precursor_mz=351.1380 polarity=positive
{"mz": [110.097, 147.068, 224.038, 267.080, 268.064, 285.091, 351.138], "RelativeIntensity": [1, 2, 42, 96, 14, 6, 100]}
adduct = [M+H]+
candidate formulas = C17H22N2O4S (+2.0 ppm), C18H15FN6O (+4.5 ppm), C12H22F4N2O3S (+5.7 ppm); 81 CHNOPSFCl formulas within 10 ppm
formula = C17H22N2O4S
fragments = 285.091 C12H17N2O4S+; 268.064 C12H14NO4S+; 267.080 C12H15N2O3S+; 224.038 C10H10NO3S+
smiles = O=C(c1ccc(S(=O)(=O)NC2CC2)cc1)N1CCOCC12CCC2
instrument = Bruker timsTOF Pro 2
collision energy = 20 eV
ccs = 186.9
